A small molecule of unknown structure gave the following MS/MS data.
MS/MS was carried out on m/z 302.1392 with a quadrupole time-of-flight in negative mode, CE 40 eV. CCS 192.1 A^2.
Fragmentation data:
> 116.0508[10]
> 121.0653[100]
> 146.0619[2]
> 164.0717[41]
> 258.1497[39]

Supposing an [M-H]- ion, M works out to 302.1392 + 1.0073 = 303.1465 Da.
Mass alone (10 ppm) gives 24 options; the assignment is C17H21NO4, error -1.9 ppm, RDBE 8.
Main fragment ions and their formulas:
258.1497 C16H20NO2-, loss of carbon dioxide (CO2)
164.0717 C9H10NO2-, loss of C8H10O2
121.0653 C8H9O-, loss of C9H11NO3
116.0508 C8H6N-, loss of C9H14O4
Observed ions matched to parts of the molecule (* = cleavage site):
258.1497 *C12CCCC1CN(C(=O)c1ccc(COC)cc1)C2
121.0653 *c1ccc(COC)cc1
The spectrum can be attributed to (3aS,6aR)-2-[4-(methoxymethyl)benzoyl]-octahydrocyclopenta[c]pyrrole-3a-carboxylic acid, C17H21NO4, C1CCC2(C(=O)O)CN(C(=O)c3ccc(COC)cc3)CC12.
